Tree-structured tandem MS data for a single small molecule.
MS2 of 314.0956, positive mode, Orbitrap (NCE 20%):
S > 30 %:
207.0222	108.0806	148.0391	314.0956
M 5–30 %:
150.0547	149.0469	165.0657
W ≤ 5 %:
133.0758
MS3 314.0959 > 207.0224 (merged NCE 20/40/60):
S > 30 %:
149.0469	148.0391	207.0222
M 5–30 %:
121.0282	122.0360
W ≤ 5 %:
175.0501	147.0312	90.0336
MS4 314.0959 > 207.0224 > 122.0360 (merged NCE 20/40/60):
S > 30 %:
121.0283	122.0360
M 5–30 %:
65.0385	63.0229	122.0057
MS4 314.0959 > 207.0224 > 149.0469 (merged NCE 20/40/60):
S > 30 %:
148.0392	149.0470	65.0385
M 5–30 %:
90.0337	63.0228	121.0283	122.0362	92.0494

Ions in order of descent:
C16H16N3O2S+ -(C7H9N)-> C9H7N2O2S+ -(C2HN2S)-> C7H6O2+
C16H16N3O2S+ -(C7H9N)-> C9H7N2O2S+ -(CNS)-> C8H7NO2+
{"adduct": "[M+H]+", "formula": "C16H15N3O2S", "smiles": "c1cc2c(cc1C=NNC(=S)Nc1cccc(C)c1)OCO2"}
